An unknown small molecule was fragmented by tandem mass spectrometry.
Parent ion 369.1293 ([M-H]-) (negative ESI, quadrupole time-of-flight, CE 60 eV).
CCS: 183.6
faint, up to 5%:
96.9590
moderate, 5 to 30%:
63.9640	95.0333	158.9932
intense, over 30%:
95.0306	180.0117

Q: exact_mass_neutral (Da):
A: 370.1363
Q: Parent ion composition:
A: C17H22FN2O4S-
Q: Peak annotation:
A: 180.0117 C8H6NO2S-; 158.9932 C6H4FO2S-; 96.9590 HO4S-; 95.0306 C6H4F-; 63.9640 O2S-
Q: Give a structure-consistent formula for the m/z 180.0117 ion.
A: C8H6NO2S-
Q: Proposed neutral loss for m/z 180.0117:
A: C9H16FNO2
Q: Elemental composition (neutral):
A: C17H23FN2O4S
Q: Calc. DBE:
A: 7
Q: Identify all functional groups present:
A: amide, sulfonamide, benzene ring, aryl fluoride
Q: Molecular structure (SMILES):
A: c1ccc(S(=O)(=O)NC(C)C(=O)N(CC2CCOC2)C2CC2)c(F)c1
